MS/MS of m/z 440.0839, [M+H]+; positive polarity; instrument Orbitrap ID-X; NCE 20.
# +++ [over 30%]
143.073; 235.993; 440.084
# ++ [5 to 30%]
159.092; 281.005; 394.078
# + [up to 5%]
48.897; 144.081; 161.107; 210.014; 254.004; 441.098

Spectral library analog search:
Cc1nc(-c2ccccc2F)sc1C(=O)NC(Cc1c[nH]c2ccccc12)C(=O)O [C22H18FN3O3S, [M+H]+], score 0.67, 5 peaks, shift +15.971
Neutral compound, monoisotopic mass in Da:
439.0757
Possible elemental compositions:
C15H17F4N5O2S2 (+1.5 ppm), C22H18ClN3O3S (+2.0 ppm), C18H16F3N5OS2 (+4.1 ppm); 148 CHNOPSFCl formulas within 5 ppm
Give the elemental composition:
C22H18ClN3O3S
Can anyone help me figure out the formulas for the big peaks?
394.078 C21H17ClN3OS+, 235.993 C11H7ClNOS+, 159.092 C10H11N2+, 143.073 C10H9N+
Chemotaxonomic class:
Amino acids, peptides, and analogues
What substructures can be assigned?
carboxylic acid, amide, benzene ring, indole, thiazole, aryl chloride
Structure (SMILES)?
Cc1nc(-c2ccccc2Cl)sc1C(=O)NC(Cc1c[nH]c2ccccc12)C(=O)O
